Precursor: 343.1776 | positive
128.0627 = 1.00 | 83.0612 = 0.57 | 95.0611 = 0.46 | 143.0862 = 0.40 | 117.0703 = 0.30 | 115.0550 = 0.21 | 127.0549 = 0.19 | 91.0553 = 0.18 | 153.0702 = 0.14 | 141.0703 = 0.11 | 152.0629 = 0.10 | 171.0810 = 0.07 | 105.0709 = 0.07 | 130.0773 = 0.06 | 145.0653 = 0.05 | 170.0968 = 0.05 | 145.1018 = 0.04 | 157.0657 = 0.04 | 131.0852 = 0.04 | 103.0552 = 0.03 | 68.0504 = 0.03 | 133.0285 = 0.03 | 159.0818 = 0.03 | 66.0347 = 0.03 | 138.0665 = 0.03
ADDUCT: [M+H]+
FORMULA: C18H22N4O3
SMILES: c1[nH]nc(C)c1CNC(=O)N1CCC(c2ccccc2C(=O)O)CC1
INSTRUMENT: Bruker timsTOF Pro 2
COLLISION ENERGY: 60 eV
CCS: 183.3
